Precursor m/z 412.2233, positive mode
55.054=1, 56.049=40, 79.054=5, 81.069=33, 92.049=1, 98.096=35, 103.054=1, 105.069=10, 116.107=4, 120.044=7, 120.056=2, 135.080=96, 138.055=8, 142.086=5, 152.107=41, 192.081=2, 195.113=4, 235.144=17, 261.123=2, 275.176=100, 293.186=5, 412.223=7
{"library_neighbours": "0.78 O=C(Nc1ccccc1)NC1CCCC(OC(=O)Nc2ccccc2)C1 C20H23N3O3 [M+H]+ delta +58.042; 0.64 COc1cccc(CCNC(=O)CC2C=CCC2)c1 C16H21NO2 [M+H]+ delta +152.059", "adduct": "[M+H]+", "formula": "C23H29N3O4", "fragments": "275.176 C16H23N2O2+, 235.144 C13H19N2O2+, 152.107 C9H14NO+, 135.080 C9H11O+, 105.069 C8H9+, 98.096 C6H12N+, 81.069 C6H9+, 56.049 C3H6N+", "smiles": "COc1ccc(CCNC(=O)NC2CCCC(OC(=O)Nc3ccccc3)C2)cc1", "instrument": "Orbitrap ID-X", "collision_energy": "stepped or merged NCE 15/20/60"}
